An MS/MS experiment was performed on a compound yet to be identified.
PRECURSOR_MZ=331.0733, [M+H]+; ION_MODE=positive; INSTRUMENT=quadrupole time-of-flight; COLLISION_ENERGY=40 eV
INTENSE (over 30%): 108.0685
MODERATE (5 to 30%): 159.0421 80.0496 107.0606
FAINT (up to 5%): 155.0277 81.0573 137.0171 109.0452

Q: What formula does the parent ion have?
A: C14H14F3N2O2S+
Q: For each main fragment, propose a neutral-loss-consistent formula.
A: 159.0421 C8H6F3+, 155.0277 C6H7N2OS+, 108.0685 C6H8N2+, 107.0606 C6H7N2+, 80.0496 C5H6N+
Q: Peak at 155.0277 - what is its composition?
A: C6H7N2OS+
Q: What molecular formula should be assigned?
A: C14H13F3N2O2S
Q: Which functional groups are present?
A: sulfonamide; benzene ring; pyridine; trifluoromethyl
Q: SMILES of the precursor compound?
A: Cc1ncccc1NS(=O)(=O)Cc1ccccc1C(F)(F)F
Q: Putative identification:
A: N-(2-methylpyridin-3-yl)-1-[2-(trifluoromethyl)phenyl]methanesulfonamide
